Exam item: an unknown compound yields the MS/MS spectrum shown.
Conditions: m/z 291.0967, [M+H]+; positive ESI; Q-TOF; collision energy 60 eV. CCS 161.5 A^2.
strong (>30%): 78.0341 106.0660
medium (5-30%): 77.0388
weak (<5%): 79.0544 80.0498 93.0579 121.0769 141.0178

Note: [M+H]+ assumed; M = 291.0967 - 1.0073 = 290.0894 Da.
Elemental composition C15H15FN2OS (+1.8 ppm, RDBE 9), picked from 47 formulas within 10 ppm.
My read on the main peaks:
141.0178 C7H6FS+, loss of C8H10N2O
93.0579 C6H7N+, loss of C9H9FNOS
80.0498 C5H6N+, loss of C10H10FNOS
79.0544 C6H7+, loss of C9H9FN2OS
78.0341 C5H4N+, loss of C10H12FNOS
77.0388 C6H5+, loss of C9H11FN2OS; phenyl
The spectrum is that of 2-[(4-fluorophenyl)sulfanyl]-N-[1-(pyridin-2-yl)ethyl]acetamide, C15H15FN2OS, SMILES CC(NC(=O)CSc1ccc(F)cc1)c1ccccn1.
